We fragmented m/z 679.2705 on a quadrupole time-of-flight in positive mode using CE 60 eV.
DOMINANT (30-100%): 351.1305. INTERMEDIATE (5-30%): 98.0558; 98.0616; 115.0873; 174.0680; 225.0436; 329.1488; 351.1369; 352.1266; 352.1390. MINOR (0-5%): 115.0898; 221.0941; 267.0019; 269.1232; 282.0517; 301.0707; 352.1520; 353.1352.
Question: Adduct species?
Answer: [2M+Na]+
Question: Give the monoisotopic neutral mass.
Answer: 328.1399
Question: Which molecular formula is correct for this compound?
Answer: C16H19F3N2O2
Question: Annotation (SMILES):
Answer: C1CN(C(=O)CC(C)c2ccc(C(F)(F)F)cc2)CC1C(N)=O
Question: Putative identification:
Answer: 1-{3-[4-(trifluoromethyl)phenyl]butanoyl}pyrrolidine-3-carboxamide
